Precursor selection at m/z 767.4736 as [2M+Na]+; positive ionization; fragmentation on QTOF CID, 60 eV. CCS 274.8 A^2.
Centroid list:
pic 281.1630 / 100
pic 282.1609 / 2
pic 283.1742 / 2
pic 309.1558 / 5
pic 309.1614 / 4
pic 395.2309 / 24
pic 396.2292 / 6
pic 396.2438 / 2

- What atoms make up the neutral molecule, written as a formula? C22H32N2O3
- Major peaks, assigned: 395.2309 C22H32N2NaO3+, 281.1630 C16H22N2NaO+
- Double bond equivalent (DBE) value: 8
- Canonical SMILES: CC(C)C(C)(O)C(=O)N1CCC(C(=O)N(Cc2ccccc2)C2CC2)CC1
